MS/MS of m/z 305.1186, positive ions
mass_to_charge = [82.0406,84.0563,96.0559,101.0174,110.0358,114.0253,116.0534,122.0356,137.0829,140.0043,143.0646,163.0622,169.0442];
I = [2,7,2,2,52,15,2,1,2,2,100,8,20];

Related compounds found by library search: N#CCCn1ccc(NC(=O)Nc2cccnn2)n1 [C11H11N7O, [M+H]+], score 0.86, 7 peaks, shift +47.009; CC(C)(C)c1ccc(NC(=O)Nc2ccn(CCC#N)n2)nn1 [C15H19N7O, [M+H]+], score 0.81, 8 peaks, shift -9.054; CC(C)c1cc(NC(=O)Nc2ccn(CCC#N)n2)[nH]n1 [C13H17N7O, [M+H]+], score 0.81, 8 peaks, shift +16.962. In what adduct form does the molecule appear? [M+H]+. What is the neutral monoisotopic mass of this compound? 304.1106. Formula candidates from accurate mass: C9H19ClF2N4O3 (-0.2 ppm), C13H16N6OS (+2.3 ppm), C12H21ClN4OS (-3.7 ppm); 49 CHNOPSFCl formulas within 10 ppm. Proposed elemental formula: C13H16N6OS. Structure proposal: CCCc1csc(NC(=O)Nc2ccn(CCC#N)n2)n1. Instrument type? Bruker timsTOF Pro 2. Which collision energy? 40 eV. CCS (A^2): 166.8.
